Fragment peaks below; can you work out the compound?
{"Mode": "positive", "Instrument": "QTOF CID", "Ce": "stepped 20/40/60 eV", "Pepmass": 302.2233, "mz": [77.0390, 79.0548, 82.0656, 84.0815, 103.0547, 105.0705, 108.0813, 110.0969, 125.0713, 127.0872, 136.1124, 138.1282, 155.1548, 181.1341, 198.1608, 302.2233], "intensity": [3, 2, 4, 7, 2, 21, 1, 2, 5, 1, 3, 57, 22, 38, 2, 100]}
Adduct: [M+H]+
Formula: C18H27N3O
Smiles: C=C(C)CN1CCC(NC(=O)NC(C)c2ccccc2)CC1
